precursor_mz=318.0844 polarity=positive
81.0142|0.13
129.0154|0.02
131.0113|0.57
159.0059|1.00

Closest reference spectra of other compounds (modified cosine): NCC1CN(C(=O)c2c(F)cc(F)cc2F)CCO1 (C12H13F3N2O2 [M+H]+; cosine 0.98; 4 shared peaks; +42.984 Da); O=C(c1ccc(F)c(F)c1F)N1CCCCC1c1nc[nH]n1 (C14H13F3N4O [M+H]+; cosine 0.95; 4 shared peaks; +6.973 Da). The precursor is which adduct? [M+H]+. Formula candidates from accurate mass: C16H10F3N3O (-1.5 ppm), C11H19ClF2NO3P (+3.8 ppm), C14H15F3NO2P (-6.7 ppm), C9H21FN3O2PS2 (-8.1 ppm), C10H21ClFN3OS2 (-8.6 ppm); 59 CHNOPSFCl formulas within 10 ppm. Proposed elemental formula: C16H10F3N3O. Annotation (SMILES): O=C(Nc1ccnn1-c1ccccc1)c1c(F)cc(F)cc1F. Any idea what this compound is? 2,4,6-trifluoro-N-(1-phenyl-1H-pyrazol-5-yl)benzamide. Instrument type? Bruker timsTOF Pro 2. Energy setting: 60 eV. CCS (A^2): 166.4.
